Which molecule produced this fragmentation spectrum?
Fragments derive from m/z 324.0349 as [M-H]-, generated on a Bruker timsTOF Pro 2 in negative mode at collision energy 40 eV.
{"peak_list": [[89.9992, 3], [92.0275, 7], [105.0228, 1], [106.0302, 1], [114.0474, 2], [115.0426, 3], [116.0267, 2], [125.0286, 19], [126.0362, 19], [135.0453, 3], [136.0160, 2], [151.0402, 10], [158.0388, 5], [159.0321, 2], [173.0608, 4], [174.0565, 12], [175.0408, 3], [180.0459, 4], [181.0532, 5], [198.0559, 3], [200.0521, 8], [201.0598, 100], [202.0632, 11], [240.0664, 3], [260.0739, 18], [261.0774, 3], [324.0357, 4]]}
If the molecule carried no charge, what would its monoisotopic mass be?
325.0420
Formula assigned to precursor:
C14H11FNO5S-
Assign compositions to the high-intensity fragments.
135.0453 C8H7O2-, 126.0362 C6H5FNO-
Can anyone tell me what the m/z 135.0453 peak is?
C8H7O2-
What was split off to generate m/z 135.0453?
C6H4FNO3S
Composition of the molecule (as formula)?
C14H12FNO5S
rdbe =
9
List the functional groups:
ester, phenol, methoxy, aniline nitrogen, sulfonamide, benzene ring, aryl fluoride
Propose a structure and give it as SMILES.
COC(=O)c1ccc(S(=O)(=O)Nc2cc(O)cc(F)c2)cc1
